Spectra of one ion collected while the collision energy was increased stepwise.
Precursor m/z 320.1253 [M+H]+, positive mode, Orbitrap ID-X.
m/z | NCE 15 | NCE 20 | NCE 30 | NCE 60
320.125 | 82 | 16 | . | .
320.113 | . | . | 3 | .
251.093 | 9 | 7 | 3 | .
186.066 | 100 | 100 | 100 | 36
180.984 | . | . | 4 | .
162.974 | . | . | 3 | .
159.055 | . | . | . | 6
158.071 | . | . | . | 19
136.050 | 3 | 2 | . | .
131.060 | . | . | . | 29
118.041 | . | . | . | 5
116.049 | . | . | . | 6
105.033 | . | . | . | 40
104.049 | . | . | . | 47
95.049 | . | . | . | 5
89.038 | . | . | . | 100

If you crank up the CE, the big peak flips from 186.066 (C10H8N3O+) to 89.038 (C7H5+).
Q: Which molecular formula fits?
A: C16H13N7O
Q: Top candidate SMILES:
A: O=C(Nc1ccnc2ccnn12)c1ccc(Cn2cncn2)cc1
